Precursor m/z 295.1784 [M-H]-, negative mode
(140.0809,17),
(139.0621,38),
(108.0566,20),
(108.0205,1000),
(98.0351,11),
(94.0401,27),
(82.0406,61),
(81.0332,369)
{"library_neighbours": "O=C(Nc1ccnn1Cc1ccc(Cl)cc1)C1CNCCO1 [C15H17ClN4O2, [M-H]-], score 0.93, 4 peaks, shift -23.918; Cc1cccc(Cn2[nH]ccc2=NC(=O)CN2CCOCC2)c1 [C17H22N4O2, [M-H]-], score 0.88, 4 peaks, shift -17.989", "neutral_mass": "296.1848", "formula": "C14H24N4O3", "fragments": "139.0621 C5H7N4O-, 108.0205 C4H2N3O-, 82.0406 C3H4N3-, 81.0332 C5H5O-", "smiles": "COCCn1ccc(NC(=O)CNC(=O)CC(C)(C)C)n1", "instrument": "Bruker timsTOF Pro 2", "collision_energy": "60 eV", "ccs": "182.8"}
